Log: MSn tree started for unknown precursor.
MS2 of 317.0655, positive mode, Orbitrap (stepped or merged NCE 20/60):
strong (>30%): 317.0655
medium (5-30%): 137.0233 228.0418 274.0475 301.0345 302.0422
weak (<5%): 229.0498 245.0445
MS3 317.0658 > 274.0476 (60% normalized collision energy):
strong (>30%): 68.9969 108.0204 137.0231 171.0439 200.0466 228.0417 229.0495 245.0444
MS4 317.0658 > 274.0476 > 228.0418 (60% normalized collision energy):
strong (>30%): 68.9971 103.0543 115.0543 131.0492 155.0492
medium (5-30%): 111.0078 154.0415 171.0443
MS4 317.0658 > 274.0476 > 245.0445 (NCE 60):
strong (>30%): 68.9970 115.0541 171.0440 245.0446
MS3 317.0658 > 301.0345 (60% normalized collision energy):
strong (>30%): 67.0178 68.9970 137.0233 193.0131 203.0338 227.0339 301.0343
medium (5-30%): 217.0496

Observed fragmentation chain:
C16H13O7+ -(C2H3O)-> C14H10O6+ -(CH2O2)-> C13H8O4+
C16H13O7+ -(C2H3O)-> C14H10O6+ -(CHO)-> C13H9O5+
C16H13O7+ -(CH4)-> C15H9O7+
ADDUCT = [M+H]+
FORMULA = C16H12O7
CLASS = Phenylpropanoids and polyketides > Flavonoids
SMILES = COc1cc(O)cc2oc(-c3ccc(O)c(O)c3)c(O)c(=O)c12
NAME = Azaleatin
REPORTED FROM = Rhododendron luteum, Rhododendron dauricum, among others
